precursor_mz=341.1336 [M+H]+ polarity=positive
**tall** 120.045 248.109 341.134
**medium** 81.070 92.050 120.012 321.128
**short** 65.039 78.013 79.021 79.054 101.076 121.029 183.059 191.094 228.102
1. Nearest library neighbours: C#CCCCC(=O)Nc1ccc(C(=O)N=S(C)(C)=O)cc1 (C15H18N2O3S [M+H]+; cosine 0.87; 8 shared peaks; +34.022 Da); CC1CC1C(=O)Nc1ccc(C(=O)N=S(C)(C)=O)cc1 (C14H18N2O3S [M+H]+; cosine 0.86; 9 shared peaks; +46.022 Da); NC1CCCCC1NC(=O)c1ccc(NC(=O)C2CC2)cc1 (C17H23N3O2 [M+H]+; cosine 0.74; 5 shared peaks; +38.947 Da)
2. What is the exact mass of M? 340.1257
3. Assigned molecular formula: C16H21FN2O3S
4. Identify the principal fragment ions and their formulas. 321.128 C16H21N2O3S+; 248.109 C14H15FNO2+; 228.102 C14H14NO2+; 191.094 C11H13NO2+; 120.045 C7H6NO+; 120.012 C3H6NO2S+; 92.050 C6H6N+; 81.070 C6H9+
5. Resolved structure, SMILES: CS(C)(=O)=NC(=O)c1ccc(NC(=O)C2CCC(F)CC2)cc1
6. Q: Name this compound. N-[dimethyl(oxo)-lambda6-sulfanylidene]-4-(4-fluorocyclohexaneamido)benzamide
7. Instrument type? Bruker timsTOF Pro 2
8. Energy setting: stepped 20/40/60 eV
9. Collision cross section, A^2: 190.9
